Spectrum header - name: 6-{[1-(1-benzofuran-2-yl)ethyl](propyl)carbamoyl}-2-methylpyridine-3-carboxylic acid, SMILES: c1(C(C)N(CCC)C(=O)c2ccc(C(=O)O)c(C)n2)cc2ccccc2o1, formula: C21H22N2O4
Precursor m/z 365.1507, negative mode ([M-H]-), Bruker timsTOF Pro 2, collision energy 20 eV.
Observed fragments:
177.1034	109 C10H13N2O-
215.1193	25 C13H15N2O-
278.1061	29 C17H14N2O2-
280.1346	119
321.1615	999 C20H21N2O2-
365.1505	263 C21H21N2O4-
